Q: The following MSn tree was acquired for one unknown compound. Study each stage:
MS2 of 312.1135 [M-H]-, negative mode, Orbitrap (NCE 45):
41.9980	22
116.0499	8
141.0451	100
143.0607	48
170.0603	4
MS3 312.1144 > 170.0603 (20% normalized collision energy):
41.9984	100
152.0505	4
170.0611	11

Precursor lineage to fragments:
C20H14N3O- -(C9H6N2)-> C11H8NO-
{"formula": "C20H15N3O", "smiles": "O=C(NN=Cc1c[nH]c2ccccc12)c1cccc2ccccc12"}
